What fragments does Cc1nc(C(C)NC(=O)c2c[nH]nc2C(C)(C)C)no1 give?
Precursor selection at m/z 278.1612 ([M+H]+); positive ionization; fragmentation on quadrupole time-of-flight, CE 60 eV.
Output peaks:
(68.0142, 11.4) (C3H2NO+),
(77.0392, 5.6),
(79.0544, 7.0),
(80.0496, 22.9),
(81.0443, 7.4) (C4H5N2+),
(81.0576, 9.4),
(82.0519, 4.5) (C4H6N2+),
(92.0502, 5.1) (C6H6N+),
(93.0452, 10.5) (C5H5N2+),
(95.0241, 100.0) (C4H3N2O+),
(107.0596, 25.6) (C6H7N2+),
(108.0326, 3.0),
(108.0680, 30.6) (C6H8N2+),
(109.0400, 12.6) (C5H5N2O+),
(109.0764, 5.6) (C6H9N2+),
(121.0395, 23.8) (C6H5N2O+),
(133.0752, 6.4) (C8H9N2+),
(135.0553, 39.0) (C7H7N2O+),
(136.0630, 47.0),
(151.0864, 33.7) (C8H11N2O+)
CCS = 253.9
